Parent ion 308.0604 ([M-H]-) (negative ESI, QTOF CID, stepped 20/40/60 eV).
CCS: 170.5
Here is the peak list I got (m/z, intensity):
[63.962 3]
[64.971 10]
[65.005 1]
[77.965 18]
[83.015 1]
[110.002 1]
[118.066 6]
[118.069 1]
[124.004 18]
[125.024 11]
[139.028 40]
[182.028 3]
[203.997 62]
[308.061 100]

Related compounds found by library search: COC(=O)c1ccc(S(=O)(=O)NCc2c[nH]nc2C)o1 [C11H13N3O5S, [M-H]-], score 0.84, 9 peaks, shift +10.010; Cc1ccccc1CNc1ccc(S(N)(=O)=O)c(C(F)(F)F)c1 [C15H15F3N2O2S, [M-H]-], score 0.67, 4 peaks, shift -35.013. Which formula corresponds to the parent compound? C14H15NO5S. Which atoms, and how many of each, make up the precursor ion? C14H14NO5S-. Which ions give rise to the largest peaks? 203.997 C6H6NO5S-; 125.024 C6H5O3-; 77.965 NO2S-. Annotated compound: methyl 5-{[(2-methylphenyl)methyl]sulfamoyl}furan-2-carboxylate. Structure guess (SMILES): COC(=O)c1ccc(S(=O)(=O)NCc2ccccc2C)o1.
